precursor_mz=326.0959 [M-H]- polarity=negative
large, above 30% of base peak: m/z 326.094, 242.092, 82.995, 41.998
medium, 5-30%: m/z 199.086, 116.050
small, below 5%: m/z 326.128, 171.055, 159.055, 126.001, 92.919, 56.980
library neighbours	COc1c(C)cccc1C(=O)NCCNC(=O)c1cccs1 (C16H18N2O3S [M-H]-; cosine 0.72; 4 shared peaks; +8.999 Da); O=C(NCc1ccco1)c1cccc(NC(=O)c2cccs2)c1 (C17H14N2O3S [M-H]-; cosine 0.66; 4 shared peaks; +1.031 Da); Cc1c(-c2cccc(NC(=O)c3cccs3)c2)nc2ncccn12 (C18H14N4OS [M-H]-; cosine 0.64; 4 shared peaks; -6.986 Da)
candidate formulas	C12H18ClN7S (-0.4 ppm), C12H17F4N3OS (+1.0 ppm), C10H19F5NO3P (+2.8 ppm), C17H17N3O2S (-3.0 ppm); 31 CHNOPSFCl formulas within 5 ppm
formula	C17H17N3O2S
groups	amide, benzene ring, indole, thiophene
smiles	O=C(NCCCNC(=O)c1cccs1)c1cc2ccccc2[nH]1
instrument	Orbitrap ID-X
collision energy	merged NCE 20/30/60
